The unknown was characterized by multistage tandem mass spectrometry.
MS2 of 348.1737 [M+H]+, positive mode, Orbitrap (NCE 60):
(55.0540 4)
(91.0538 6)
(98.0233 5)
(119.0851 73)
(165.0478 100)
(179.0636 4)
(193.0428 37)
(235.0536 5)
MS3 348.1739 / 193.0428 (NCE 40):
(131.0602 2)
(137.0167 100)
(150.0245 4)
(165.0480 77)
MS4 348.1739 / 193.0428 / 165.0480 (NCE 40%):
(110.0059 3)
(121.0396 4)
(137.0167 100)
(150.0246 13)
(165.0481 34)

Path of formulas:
C18H26N3O2S+, minus C9H17NO gives C9H9N2OS+, minus CO gives C8H9N2S+
formula: C18H25N3O2S
smiles: CCN1C(=O)C(CC(=O)NC2CCCCCC2)Sc2ncccc21
name: N-CYCLOHEPTYL-2-{1-ETHYL-2-OXO-1H,2H,3H-PYRIDO[2,3-B][1,4]THIAZIN-3-YL}ACETAMIDE
